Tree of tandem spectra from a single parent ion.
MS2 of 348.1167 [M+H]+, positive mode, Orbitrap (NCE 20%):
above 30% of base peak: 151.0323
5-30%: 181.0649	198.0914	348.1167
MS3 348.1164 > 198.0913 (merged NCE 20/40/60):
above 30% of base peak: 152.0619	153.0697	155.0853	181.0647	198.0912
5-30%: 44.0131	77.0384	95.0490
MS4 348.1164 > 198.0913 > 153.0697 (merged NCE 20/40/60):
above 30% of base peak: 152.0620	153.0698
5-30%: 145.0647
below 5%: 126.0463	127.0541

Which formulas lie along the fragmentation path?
C20H18N3OS+ -(C7H6N2S)-> C13H12NO+ -(CH3NO)-> C12H9+
FORMULA: C20H17N3OS
SMILES: Cc1ccnc(NC(=S)NC(=O)c2ccc(-c3ccccc3)cc2)c1
